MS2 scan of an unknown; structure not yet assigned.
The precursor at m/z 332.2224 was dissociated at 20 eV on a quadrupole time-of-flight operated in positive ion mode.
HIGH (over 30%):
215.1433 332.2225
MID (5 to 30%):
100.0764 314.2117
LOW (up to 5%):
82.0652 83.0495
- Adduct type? [M+H]+
- Neutral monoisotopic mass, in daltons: 331.2147
- Deduce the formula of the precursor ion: C20H30NO3+
- Peak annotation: 314.2117 C20H28NO2+; 215.1433 C15H19O+; 100.0764 C5H10NO+; 82.0652 C5H8N+
- Ion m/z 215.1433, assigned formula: C15H19O+
- So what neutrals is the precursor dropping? H2O (water) to 314.2117
- Anyone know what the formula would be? C20H29NO3
- RDBE: 7
- List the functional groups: amide, alcohol, benzene ring
- Best-matching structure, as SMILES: N(CC1(O)CCOC1)C(=O)c1ccc2c(c1)C(C)(C)CCC2(C)C
